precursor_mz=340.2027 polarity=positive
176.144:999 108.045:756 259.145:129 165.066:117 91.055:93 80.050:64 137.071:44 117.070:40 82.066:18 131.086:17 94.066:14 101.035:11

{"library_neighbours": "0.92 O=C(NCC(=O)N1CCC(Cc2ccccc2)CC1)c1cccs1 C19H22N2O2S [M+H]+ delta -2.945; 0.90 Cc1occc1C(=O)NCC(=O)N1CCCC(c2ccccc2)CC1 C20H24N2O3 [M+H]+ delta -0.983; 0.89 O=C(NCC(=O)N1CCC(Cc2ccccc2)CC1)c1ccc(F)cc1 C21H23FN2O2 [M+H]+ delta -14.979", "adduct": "[M+H]+", "formula": "C20H25N3O2", "diagnostic_ions": "91.055 = benzyl/tropylium", "smiles": "Cn1cccc1C(=O)NCC(=O)N1CCC(Cc2ccccc2)CC1", "instrument": "Bruker timsTOF Pro 2", "collision_energy": "stepped 20/40/60 eV", "ccs": "191.4"}
